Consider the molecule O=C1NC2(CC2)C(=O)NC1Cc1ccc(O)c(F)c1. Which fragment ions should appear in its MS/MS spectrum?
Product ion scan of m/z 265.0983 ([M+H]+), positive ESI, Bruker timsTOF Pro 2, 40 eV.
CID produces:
77.0394	133
97.0404	44
103.0548	45	C8H7+
105.0340	94	C7H5O+
106.0656	76	C7H8N+
109.0453	284	C7H6F+
113.0714	85	C5H9N2O+
116.0500	47	C8H6N+
123.0568	68
125.0402	999	C7H6FO+
134.0602	90	C8H8NO+
137.0403	136	C8H6FO+
140.0585	112	C6H8N2O2+
154.0670	245	C8H9FNO+
177.0589	94	C10H8FNO+
192.0824	60	C11H11FNO+
Collision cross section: 160.5
